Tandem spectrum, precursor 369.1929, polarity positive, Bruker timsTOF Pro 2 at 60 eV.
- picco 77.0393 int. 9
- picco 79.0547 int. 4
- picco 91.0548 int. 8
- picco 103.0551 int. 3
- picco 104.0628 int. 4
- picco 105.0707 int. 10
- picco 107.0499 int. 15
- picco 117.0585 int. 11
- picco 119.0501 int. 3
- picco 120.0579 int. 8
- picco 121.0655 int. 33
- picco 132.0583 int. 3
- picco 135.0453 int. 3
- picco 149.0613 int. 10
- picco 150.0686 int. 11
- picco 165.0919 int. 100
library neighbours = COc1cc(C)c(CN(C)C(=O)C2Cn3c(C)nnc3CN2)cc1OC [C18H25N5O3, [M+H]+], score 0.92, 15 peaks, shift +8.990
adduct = [M+H]+
candidate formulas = C20H24N4O3 (+2.1 ppm), C15H30FN2O5P (-5.5 ppm), C13H21FN10O2 (+6.3 ppm), C20H27ClF2N2 (+6.9 ppm); 59 CHNOPSFCl formulas within 10 ppm
formula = C20H24N4O3
groups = methoxy; tertiary amine; benzene ring
name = 5-({[(4,5-dimethoxy-2-methylphenyl)methyl](methyl)amino}methyl)-1-phenyl-1H-1,2,3-triazol-4-ol
smiles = COc1cc(CN(C)Cc2c(O)nnn2-c2ccccc2)c(C)cc1OC
